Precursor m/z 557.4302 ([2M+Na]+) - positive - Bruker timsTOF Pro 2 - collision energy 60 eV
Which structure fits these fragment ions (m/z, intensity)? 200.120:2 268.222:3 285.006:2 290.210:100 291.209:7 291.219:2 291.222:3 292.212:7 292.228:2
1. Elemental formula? C16H29NO2
2. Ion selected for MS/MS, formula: C32H58N2NaO4+
3. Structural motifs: amide; alcohol; piperidine
4. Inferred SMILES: CC1(CC(=O)N2CCC(CCCO)CC2)CCCC1
